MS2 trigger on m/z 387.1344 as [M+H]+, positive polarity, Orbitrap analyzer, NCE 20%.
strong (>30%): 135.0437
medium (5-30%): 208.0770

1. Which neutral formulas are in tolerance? C20H19FN2O5 (-1.8 ppm), C21H20F2N2OS (+1.8 ppm), C11H21F2N6O5P (-2.0 ppm), C14H28FN2O3PS2 (+2.1 ppm); 70 CHNOPSFCl formulas within 5 ppm
2. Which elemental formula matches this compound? C20H19FN2O5
3. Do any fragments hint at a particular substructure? 135.0437 = methylenedioxybenzyl or methoxybenzoyl
4. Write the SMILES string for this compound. COC(=O)N1CCc2ccc(F)cc2C1C(=O)NCc1ccc2c(c1)OCO2
